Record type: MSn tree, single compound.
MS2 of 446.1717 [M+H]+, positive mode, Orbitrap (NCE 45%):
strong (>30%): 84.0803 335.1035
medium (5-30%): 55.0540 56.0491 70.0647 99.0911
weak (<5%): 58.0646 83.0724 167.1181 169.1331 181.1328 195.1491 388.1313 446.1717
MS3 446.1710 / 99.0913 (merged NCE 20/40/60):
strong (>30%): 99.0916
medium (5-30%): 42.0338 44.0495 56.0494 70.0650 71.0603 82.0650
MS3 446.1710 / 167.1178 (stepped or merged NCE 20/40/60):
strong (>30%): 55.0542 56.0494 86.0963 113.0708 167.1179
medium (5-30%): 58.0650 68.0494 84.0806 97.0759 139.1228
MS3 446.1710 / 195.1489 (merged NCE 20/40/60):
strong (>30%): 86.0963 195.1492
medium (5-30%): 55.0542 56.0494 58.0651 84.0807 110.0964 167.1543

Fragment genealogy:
C20H27F3N3O3S+, minus C15H16F3NO3S gives C5H11N2+
C20H27F3N3O3S+, minus C11H12F3NO2S gives C9H15N2O+
C20H27F3N3O3S+, minus C9H8F3NO2S gives C11H19N2O+
State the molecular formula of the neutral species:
C20H26F3N3O3S
Predicted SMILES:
O=C1C(N2CCCN(S(=O)(=O)c3ccccc3C(F)(F)F)CC2)CCN1CC1CC1
